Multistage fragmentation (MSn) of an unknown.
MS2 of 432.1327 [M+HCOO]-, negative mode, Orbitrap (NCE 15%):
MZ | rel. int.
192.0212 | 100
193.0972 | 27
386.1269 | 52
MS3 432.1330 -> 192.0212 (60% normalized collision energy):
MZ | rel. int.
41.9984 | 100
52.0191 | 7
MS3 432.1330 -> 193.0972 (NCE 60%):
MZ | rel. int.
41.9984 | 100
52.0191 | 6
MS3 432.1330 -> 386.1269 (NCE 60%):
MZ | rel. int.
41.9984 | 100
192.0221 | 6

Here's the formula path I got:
C21H23ClN3O5- -(C11H10ClNO3)-> C10H13N2O2-
C21H23ClN3O5- -(CH2O2)-> C20H21ClN3O3-
Q: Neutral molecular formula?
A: C20H22ClN3O3
Q: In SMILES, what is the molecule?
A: O=C(NC1CC(=O)N(c2ccc(Cl)cc2)C1)N(CCO)Cc1ccccc1
